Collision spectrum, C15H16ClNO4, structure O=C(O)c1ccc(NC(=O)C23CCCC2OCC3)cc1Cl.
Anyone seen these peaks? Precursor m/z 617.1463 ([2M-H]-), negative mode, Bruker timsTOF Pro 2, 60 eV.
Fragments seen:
# mid-size peaks (5-30%)
126.0108; 228.1028
# big peaks (30-100%)
264.0797; 308.0697
